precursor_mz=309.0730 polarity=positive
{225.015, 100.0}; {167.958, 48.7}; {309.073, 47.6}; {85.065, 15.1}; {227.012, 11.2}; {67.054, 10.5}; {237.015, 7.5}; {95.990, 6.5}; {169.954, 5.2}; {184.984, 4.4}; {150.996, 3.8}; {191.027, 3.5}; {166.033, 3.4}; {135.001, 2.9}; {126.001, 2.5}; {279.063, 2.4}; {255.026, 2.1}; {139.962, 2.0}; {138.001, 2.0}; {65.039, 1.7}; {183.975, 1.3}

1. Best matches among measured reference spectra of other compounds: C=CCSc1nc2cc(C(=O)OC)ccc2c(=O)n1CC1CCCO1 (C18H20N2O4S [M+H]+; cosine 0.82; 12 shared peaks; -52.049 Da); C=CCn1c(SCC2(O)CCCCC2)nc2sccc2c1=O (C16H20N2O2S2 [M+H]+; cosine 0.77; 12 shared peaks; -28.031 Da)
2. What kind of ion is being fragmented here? [M+H]+
3. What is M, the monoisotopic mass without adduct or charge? 308.0653
4. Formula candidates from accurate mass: C12H10F2N6S (+0.5 ppm), C14H16N2O2S2 (+1.3 ppm), C14H10F6O (+6.9 ppm); 76 CHNOPSFCl formulas within 10 ppm
5. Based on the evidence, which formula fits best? C14H16N2O2S2
6. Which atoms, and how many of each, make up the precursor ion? C14H17N2O2S2+
7. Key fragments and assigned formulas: 237.015 C10H9N2OS2+; 225.015 C9H9N2OS2+; 191.027 C9H7N2OS+; 184.984 C6H5N2OS2+; 167.958 C6H2NOS2+; 150.996 C6H3N2OS+; 85.065 C5H9O+; 67.054 C5H7+
8. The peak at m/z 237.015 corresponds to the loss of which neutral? C4H8O
9. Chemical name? 2-(oxan-4-ylsulfanyl)-3-(prop-2-en-1-yl)-3H,4H-thieno[3,2-d]pyrimidin-4-one
10. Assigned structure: C=CCn1c(SC2CCOCC2)nc2ccsc2c1=O
11. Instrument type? Bruker timsTOF Pro 2
12. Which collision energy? 20/40/60 eV combined
13. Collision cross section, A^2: 165.4
